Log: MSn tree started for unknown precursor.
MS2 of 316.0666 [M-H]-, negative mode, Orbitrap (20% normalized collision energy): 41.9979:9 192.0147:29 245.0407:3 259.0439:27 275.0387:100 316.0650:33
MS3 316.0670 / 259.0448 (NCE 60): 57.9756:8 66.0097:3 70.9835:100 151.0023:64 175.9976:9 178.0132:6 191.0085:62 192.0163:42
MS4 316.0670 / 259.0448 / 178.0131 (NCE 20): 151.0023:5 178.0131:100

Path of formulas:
C14H11FN5OS-, minus C2H3NO gives C12H8FN4S-, minus C3H3N3 gives C9H5FNS-
1. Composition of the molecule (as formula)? C14H12FN5OS
2. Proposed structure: CC(=NNc1nc(-c2ccc(F)cc2)cs1)c1nonc1C
3. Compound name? N-[4-(4-Fluoro-phenyl)-3H-thiazol-2-ylidene]-N'-[1-(4-methyl-furazan-3-yl)-ethylidene]-hydrazine
